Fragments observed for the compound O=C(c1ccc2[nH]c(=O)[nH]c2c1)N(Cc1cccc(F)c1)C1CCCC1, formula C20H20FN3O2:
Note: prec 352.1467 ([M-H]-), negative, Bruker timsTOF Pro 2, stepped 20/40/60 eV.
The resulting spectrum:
above 30% of base peak: 132.0330 [C7H4N2O-]	352.1473 [C20H19FN3O2-] | 5-30%: 160.0280 [C8H4N2O2-]	242.0938 [C13H12N3O2-] | below 5%: 146.0491	158.0363 [C8H4N3O-]	159.0566	214.0627 [C11H8N3O2-]	284.0843 [C15H11FN3O2-]
